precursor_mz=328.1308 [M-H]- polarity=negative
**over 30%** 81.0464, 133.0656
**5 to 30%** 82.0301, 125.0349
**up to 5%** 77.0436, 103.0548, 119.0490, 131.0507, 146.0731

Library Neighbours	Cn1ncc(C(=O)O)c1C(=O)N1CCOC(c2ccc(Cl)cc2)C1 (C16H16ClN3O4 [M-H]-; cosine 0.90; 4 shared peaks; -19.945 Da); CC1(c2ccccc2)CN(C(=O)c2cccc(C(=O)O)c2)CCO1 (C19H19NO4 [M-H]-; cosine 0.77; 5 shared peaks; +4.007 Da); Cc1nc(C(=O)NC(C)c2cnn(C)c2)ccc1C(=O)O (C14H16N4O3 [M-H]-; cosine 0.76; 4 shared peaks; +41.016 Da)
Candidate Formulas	C17H19N3O4 (+1.6 ppm), C18H15N7 (-2.5 ppm), C9H24ClN7O2S (-6.1 ppm), C11H28N3O2PS2 (+6.1 ppm); 45 CHNOPSFCl formulas within 10 ppm
Formula	C17H19N3O4
Precursor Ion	C17H18N3O4-
Fragments	133.0656 C9H9O-; 131.0507 C9H7O-; 125.0349 C5H5N2O2-; 82.0301 C4H4NO-; 81.0464 C4H5N2-
Groups	carboxylic acid; amide; benzene ring; morpholine; pyrazole
Name	1-methyl-5-(2-methyl-2-phenylmorpholine-4-carbonyl)-1H-pyrazole-4-carboxylic acid
Smiles	Cn1ncc(C(=O)O)c1C(=O)N1CCOC(C)(c2ccccc2)C1
Instrument	Bruker timsTOF Pro 2
Collision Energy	60 eV
Ccs	179.7
